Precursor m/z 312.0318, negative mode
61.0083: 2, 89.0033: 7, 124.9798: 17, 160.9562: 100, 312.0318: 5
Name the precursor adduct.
[M-H]-
Possible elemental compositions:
C8H16Cl2F3N3S (-1.1 ppm), C13H13Cl2N3O2 (+1.9 ppm), C9H5F6N5O (-2.4 ppm); 32 CHNOPSFCl formulas within 5 ppm
Best-fit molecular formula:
C13H13Cl2N3O2
Peak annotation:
160.9562 C6H3Cl2O-; 124.9798 C6H2ClO-; 89.0033 C6HO-
Unsaturation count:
8
Report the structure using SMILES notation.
Cc1cc(NC(=O)COc2ccc(Cl)cc2Cl)n(C)n1
Instrument:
Orbitrap ID-X, MSn scans merged into one pseudo-MS2
CE:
merged NCE 20/30/40/60
